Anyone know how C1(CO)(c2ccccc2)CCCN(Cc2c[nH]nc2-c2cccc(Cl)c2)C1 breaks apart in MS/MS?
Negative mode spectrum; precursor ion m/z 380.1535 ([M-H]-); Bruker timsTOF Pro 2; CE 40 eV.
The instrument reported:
131.086 [17] "C10H11-"
160.113 [4] "C11H14N-"
177.022 [6] "C9H6ClN2-"
189.022 [4] "C10H6ClN2-"
190.031 [48]
218.049 [8] "C11H9ClN3-"
232.065 [3] "C12H11ClN3-"
350.144 [100] "C21H21ClN3-"
380.154 [5] "C22H23ClN3O-"
Ion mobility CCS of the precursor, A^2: 189.9
